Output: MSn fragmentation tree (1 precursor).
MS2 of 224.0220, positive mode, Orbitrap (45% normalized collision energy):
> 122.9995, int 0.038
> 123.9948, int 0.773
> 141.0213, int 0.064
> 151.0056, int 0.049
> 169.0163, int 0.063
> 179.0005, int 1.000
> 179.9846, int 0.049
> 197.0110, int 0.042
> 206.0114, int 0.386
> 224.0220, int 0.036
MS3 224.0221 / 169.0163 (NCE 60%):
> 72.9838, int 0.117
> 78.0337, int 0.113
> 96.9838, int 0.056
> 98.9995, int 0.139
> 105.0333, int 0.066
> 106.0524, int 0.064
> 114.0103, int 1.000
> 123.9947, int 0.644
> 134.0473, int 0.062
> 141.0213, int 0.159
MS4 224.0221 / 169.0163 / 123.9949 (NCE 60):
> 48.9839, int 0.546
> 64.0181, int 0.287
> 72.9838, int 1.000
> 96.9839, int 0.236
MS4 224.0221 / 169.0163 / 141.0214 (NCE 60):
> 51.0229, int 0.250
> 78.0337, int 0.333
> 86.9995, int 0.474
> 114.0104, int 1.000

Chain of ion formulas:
C9H7ClN3O2+, minus C2HNO gives C7H6ClN2O+, minus CH3NO gives C6H3ClN+
C9H7ClN3O2+, minus C2HNO gives C7H6ClN2O+, minus CO gives C6H6ClN2+
Ion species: [M+H]+. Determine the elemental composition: C9H6ClN3O2. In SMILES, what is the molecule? O=C(O)c1cc(Cl)ccc1-n1cncn1. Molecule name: 5-CHLORO-2-(1H-1,2,4-TRIAZOL-1-YL)BENZOIC ACID.
